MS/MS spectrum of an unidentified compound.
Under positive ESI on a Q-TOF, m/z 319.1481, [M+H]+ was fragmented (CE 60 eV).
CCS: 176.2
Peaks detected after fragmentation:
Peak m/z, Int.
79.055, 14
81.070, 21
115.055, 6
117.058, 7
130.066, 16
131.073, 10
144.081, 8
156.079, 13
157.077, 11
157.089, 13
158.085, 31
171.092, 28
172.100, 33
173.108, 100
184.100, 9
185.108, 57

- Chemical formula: C17H22N2O2S
- Structure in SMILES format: Cc1nc2ccccc2c(NCC2CCS(=O)(=O)CC2)c1C
